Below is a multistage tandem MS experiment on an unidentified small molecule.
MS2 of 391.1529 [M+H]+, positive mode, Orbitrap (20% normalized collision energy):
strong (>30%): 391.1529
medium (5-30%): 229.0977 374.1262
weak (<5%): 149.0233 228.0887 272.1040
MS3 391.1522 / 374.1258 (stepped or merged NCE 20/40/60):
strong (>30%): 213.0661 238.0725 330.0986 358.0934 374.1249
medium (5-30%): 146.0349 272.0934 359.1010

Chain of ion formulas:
C20H19N6O3+, minus H3N gives C20H16N5O3+
FORMULA: C20H18N6O3
CLASS: Diazines / Pyrimidines and pyrimidine derivatives
SMILES: COc1ccc(-c2cc3nccn3c(Nc3ncccc3C(N)=O)n2)cc1OC
NAME: BAY 61-3606
